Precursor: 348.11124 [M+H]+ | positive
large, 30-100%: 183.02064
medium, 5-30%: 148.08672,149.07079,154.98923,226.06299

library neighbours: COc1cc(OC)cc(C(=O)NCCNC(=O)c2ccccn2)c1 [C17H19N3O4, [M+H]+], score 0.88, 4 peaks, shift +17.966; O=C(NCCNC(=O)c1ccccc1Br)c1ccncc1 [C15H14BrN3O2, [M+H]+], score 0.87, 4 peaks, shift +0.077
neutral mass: 347.1037
formula: C17H18ClN3O3
fragments: 226.06299 C11H13ClNO2+, 183.02064 C9H8ClO2+, 154.98923 C7H4ClO2+, 149.07079 C8H9N2O+, 148.08672 C8H10N3+
smiles: CCOc1ccc(C(=O)NCCNC(=O)c2ccccn2)cc1Cl
instrument: Orbitrap ID-X
collision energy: NCE 30%
